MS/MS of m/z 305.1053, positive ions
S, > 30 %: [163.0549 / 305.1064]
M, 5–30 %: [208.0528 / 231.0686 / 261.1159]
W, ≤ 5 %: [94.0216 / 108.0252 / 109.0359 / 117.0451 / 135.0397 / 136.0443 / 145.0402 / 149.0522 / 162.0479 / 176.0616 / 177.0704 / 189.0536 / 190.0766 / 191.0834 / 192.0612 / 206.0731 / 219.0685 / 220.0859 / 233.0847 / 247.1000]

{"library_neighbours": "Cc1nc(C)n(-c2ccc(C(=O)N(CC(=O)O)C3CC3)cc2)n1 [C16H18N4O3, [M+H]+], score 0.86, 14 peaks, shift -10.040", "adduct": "[M+H]+", "formula": "C14H13FN4O3", "precursor_ion": "C14H14FN4O3+", "fragments": "261.1159 C13H14FN4O+, 231.0686 C11H8FN4O+, 163.0549 C10H8FO+", "smiles": "O=C(O)CN(C(=O)c1ccc(-n2cncn2)c(F)c1)C1CC1", "instrument": "Bruker timsTOF Pro 2", "collision_energy": "20/40/60 eV combined", "ccs": "176.8"}
